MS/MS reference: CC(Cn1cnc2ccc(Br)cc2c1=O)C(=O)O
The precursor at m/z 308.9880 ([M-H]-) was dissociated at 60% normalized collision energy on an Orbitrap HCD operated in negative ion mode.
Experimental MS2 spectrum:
78.918 840 Br-
143.025 66 C8H3N2O-
222.951 999 C8H4BrN2O-
